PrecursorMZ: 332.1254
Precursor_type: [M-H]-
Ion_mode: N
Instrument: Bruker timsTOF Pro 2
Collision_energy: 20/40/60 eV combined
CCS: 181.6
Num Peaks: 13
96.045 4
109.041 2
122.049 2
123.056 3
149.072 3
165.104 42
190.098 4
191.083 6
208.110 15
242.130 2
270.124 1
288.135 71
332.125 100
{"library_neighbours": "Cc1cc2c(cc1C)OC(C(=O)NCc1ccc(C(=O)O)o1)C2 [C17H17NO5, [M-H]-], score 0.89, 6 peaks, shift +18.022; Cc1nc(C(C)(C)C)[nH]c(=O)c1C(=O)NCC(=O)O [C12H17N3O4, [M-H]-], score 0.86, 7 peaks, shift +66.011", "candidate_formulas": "C16H19N3O5 (+0.6 ppm), C14H16FN7O2 (-6.8 ppm), C10H24ClN3O7 (+7.2 ppm); 55 CHNOPSFCl formulas within 10 ppm", "formula": "C16H19N3O5", "fragments": "288.135 C15H18N3O3-; 208.110 C10H14N3O2-; 165.104 C9H13N2O-", "groups": "carboxylic acid, amide, furan, pyrimidine", "smiles": "Cc1nc(C(C)(C)C)[nH]c(=O)c1C(=O)NCc1ccc(C(=O)O)o1"}
